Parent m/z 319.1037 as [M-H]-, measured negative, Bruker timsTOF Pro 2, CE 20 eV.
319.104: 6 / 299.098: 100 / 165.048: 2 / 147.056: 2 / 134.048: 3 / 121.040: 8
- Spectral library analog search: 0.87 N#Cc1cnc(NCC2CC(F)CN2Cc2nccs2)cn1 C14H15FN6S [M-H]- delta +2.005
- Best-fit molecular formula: C15H17FN4OS
- Key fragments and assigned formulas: 299.098 C15H15N4OS-; 121.040 C6H5N2O-
- In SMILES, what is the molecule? O=C(NCC1CC(F)CN1Cc1nccs1)c1ccncc1
- Putative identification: N-{[(2S,4S)-4-fluoro-1-[(1,3-thiazol-2-yl)methyl]pyrrolidin-2-yl]methyl}pyridine-4-carboxamide
